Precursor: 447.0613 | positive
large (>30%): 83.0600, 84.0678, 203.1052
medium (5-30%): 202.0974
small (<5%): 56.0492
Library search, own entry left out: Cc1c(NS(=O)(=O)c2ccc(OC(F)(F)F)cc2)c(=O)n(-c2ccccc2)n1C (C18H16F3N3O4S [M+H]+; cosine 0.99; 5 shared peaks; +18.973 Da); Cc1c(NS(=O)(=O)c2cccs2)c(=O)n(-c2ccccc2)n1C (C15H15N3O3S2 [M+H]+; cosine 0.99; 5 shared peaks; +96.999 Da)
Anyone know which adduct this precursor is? [M+H]+
Neutral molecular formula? C19H18N4O3S3
Top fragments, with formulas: 203.1052 C11H13N3O+, 202.0974 C11H12N3O+, 84.0678 C4H8N2+, 83.0600 C4H7N2+
Substructures: sulfonamide; thioether; benzene ring; pyrazole; thiazole
Give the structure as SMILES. CSc1nc2ccc(S(=O)(=O)Nc3c(C)n(C)n(-c4ccccc4)c3=O)cc2s1
MS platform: Orbitrap ID-X
Which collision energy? NCE 30%
